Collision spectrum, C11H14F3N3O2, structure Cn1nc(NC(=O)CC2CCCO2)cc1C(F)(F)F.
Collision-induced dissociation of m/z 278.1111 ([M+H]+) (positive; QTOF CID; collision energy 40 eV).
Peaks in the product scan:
strong (>30%): 71.050 [C4H7O+] 166.059 [C5H7F3N3+]
medium (5-30%): 124.037 146.053 172.032 192.039 [C6H5F3N3O+]
weak (<5%): 67.055 [C5H7+] 81.046 105.027 164.043 [C5H5F3N3+] 176.044 [C6H5F3N3+] 190.059 [C7H7F3N3+]
